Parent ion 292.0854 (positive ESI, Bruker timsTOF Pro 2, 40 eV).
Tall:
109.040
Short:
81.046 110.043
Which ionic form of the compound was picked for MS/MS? [M+H]+
What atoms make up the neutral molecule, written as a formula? C14H14ClN3O2
Major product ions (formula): 109.040 C5H5N2O+; 81.046 C4H5N2+
Predicted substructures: amide, benzene ring, imidazole, aryl chloride
Molecular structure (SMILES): CC1CN(C(=O)c2cn(C)cn2)c2cccc(Cl)c2O1
